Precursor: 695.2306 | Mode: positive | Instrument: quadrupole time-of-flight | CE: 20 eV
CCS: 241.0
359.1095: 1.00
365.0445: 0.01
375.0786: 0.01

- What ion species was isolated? [2M+Na]+
- Theoretical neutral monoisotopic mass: 336.1198
- Identify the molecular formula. C16H15F3N4O
- Fragment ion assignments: 359.1095 C16H15F3N4NaO+
- What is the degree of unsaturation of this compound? 10
